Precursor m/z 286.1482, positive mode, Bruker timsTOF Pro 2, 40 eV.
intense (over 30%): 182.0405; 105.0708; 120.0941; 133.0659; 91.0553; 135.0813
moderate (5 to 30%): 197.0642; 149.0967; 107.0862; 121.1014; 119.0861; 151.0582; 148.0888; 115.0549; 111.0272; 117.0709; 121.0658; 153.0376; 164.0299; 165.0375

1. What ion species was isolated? [M+H]+
2. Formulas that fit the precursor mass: C14H21ClFN3 (+0.4 ppm), C14H23NO3S (+3.7 ppm), C10H23NO8 (-5.1 ppm), C11H21F2NO5 (+7.5 ppm); 19 CHNOPSFCl formulas within 10 ppm
3. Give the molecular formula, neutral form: C14H23NO3S
4. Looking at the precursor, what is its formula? C14H24NO3S+
5. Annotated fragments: 197.0642 C10H13O2S+, 182.0405 C9H10O2S+, 149.0967 C10H13O+, 135.0813 C9H11O+, 133.0659 C9H9O+, 120.0941 C9H12+, 105.0708 C8H9+, 91.0553 C7H7+
6. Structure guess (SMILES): CCNS(=O)(=O)c1cc(C(C)C)c(C)cc1OCC
